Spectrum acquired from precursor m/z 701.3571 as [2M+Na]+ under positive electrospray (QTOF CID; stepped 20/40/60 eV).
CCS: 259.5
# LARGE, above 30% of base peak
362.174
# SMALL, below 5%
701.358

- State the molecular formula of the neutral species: C21H25NO3
